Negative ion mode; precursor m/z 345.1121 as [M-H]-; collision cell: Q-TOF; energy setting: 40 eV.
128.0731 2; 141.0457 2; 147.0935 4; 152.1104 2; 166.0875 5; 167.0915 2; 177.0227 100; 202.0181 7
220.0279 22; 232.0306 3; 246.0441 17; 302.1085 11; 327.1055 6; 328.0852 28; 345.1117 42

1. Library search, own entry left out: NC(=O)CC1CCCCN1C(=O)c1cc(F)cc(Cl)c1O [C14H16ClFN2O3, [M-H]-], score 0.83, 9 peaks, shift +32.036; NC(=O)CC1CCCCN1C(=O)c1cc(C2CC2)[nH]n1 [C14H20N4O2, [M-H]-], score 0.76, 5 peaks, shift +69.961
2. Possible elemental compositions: C17H19ClN4O2 (-0.8 ppm), C10H18F4N6OS (-1.5 ppm), C10H18N8O4S (+6.4 ppm), C12H19FN6O3S (-8.6 ppm), C10H22N2O11 (-8.6 ppm); 85 CHNOPSFCl formulas within 10 ppm
3. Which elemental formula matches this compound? C17H19ClN4O2
4. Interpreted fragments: 328.0852 C17H15ClN3O2-, 220.0279 C10H7ClN3O-, 177.0227 C9H6ClN2-
5. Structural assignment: NC(=O)CC1CCN(C(=O)c2cc(-c3ccccc3Cl)[nH]n2)CC1
